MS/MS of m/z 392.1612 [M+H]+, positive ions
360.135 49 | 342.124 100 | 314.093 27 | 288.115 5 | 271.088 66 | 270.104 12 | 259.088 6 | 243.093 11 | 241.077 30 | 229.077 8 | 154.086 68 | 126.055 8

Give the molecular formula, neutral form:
C19H22FN3O5
Peak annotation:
360.135 C18H19FN3O4+, 342.124 C18H17FN3O3+, 314.093 C16H13FN3O3+, 271.088 C15H12FN2O2+, 270.104 C15H13FN3O+, 243.093 C14H12FN2O+, 241.077 C14H10FN2O+, 154.086 C8H12NO2+
Losses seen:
CH4O (methanol) to 360.135
Calculate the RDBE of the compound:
10
Annotated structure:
c1(NC2CCN(C(=O)OCC)CC2)c(C(=O)OC)c(=O)[nH]c2ccc(F)cc12
Assigned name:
METHYL 4-{[1-(ETHOXYCARBONYL)PIPERIDIN-4-YL]AMINO}-6-FLUORO-2-OXO-1,2-DIHYDROQUINOLINE-3-CARBOXYLATE
Instrument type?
Orbitrap ID-X
Which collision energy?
NCE 30%
